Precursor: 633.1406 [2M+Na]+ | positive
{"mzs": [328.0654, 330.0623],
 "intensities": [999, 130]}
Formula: C12H19NO4S2
Precursor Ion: C24H38N2NaO8S4+
Fragments: 328.0654 C12H19NNaO4S2+
Instrument: Bruker timsTOF Pro 2
Collision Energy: 20 eV
Ccs: 244.3
